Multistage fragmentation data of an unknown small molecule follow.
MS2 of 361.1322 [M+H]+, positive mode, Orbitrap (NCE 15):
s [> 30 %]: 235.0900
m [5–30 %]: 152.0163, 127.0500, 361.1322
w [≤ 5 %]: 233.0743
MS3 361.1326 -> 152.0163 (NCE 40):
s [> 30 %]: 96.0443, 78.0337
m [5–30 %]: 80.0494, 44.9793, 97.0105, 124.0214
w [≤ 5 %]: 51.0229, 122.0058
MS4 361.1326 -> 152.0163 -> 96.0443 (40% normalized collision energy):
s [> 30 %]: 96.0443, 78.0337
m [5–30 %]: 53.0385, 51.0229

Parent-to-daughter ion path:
C17H21N4O3S+ -(C10H15N3O2)-> C7H6NOS+ -(C2S)-> C5H6NO+
Question: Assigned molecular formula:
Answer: C17H20N4O3S
Question: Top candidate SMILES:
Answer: COc1cnc(OC2CCN(C(=O)c3cccnc3SC)CC2)nc1
